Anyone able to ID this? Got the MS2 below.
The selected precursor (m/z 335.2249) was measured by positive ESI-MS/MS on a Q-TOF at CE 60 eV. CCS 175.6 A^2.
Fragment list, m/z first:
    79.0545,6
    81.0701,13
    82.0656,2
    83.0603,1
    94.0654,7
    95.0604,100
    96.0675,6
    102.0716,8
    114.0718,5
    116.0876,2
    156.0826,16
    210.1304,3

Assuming [M+H]+, subtracting the adduct gives 335.2249 - 1.0073 = 334.2176 Da for the neutral.
Neutral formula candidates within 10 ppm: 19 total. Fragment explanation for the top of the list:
C15H28F2N4O2 -1.2 ppm, 100%
C18H27FN4O +2.2 ppm, 100%
C15H31FN4OS -7.9 ppm, 100%
While C18H27FN4O and C15H28F2N4O2 explain an equal share of the peaks, the assignment goes to C18H27FN4O (+2.2 ppm, RDBE 7).
Sub-formulas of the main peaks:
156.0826 C8H11FNO+, loss of C10H17N3
102.0716 C5H9FN+, loss of C13H19N3O
95.0604 C5H7N2+, loss of C13H21FN2O
94.0654 C6H8N+, loss of C12H20FN3O
81.0701 C6H9+, loss of C12H19FN4O
Here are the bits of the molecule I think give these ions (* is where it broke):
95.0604 *Cc1nccn1C
81.0701 *C1CC=CCC1
All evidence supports C18H27FN4O with the connectivity CN(CC1CC(F)CN1Cc1nccn1C)C(=O)C1CC=CCC1.
